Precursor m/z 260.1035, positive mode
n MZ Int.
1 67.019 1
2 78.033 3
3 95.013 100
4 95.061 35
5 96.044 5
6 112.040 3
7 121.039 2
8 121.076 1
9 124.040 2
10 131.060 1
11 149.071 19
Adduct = [M+H]+
Candidate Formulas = C6H19ClN5O2P (-1.0 ppm), C7H19Cl2N5O (-1.7 ppm), C13H13N3O3 (+2.1 ppm), C10H20ClF2NS (-4.2 ppm), C13H13F4N (-8.4 ppm); 21 CHNOPSFCl formulas within 10 ppm
Formula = C13H13N3O3
Precursor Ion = C13H14N3O3+
Smiles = O=C(CCNC(=O)c1ccoc1)Nc1cccnc1
Instrument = Bruker timsTOF Pro 2
Collision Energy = 40 eV
Ccs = 161.5
